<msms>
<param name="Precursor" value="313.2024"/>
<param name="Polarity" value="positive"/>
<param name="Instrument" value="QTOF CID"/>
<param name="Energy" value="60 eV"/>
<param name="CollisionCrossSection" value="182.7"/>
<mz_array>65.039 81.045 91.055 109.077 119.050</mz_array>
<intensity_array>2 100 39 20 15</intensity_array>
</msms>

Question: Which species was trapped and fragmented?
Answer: [M+H]+
Question: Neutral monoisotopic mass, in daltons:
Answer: 312.1950
Question: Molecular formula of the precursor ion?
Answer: C18H25N4O+
Question: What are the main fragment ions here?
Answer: 119.050 C8H7O+; 109.077 C6H9N2+; 91.055 C7H7+; 81.045 C4H5N2+
Question: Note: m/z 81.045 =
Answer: C4H5N2+
Question: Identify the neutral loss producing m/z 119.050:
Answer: C10H18N4
Question: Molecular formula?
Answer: C18H24N4O
Question: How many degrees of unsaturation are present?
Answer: 9
Question: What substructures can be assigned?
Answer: amide, tertiary amine, benzene ring, piperazine, pyrazole
Question: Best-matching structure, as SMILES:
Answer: CCn1nccc1CN1CCN(C(=O)c2ccc(C)cc2)CC1
